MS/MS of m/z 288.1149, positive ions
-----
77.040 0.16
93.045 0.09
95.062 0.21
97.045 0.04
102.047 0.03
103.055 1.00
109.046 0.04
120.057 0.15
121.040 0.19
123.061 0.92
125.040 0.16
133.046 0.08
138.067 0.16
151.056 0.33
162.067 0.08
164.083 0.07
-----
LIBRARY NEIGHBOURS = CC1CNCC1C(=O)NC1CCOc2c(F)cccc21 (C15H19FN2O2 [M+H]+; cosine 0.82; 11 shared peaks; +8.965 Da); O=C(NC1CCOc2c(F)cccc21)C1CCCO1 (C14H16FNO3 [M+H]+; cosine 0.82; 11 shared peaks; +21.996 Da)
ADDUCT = [M+H]+
CANDIDATE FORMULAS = C7H16ClF2N7O (+1.2 ppm), C15H14FN3O2 (+2.2 ppm), C10H14F5N3O (+6.7 ppm); 30 CHNOPSFCl formulas within 10 ppm
FORMULA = C15H14FN3O2
SMILES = Cc1ccc(C(=O)NC2COc3ccc(F)cc3C2)nn1
INSTRUMENT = Bruker timsTOF Pro 2
COLLISION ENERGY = 40 eV
CCS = 173.3
